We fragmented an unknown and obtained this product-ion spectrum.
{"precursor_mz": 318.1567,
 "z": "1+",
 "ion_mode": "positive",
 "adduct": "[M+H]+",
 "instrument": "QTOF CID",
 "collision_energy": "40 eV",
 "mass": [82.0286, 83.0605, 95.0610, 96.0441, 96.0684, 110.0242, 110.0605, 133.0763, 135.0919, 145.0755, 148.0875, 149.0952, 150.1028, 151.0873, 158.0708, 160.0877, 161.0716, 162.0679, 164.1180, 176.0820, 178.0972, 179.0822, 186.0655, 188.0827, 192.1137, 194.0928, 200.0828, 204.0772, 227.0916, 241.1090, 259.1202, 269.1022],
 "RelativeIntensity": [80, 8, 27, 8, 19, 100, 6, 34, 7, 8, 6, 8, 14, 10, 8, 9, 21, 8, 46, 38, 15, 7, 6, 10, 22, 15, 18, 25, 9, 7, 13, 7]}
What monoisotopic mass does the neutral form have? 317.1488
Neutral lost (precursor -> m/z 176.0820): C6H10N2O2
Formula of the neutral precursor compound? C15H19N5O3
List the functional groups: amide; lactam; pyrazole
Any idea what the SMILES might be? Cc1cc(C(=O)NC2CCC(=O)N(C)C2c2ccnn2C)on1
Proposed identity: 3-methyl-N-[(2R,3R)-1-methyl-2-(1-methyl-1H-pyrazol-5-yl)-6-oxopiperidin-3-yl]-1,2-oxazole-5-carboxamide
